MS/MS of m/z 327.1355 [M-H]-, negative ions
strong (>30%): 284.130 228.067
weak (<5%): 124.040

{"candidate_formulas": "C18H20N2O4 (+1.4 ppm), C12H22F2N2O6 (-5.5 ppm), C18H20F4O (-6.9 ppm), C16H19F3N2O2 (+8.9 ppm); 49 CHNOPSFCl formulas within 10 ppm", "formula": "C18H20N2O4", "smiles": "c1cccc2c1OC(C)(C)CC2NC(=O)c1ccoc1CC(N)=O", "instrument": "Bruker timsTOF Pro 2", "collision_energy": "20 eV", "ccs": "182.5"}
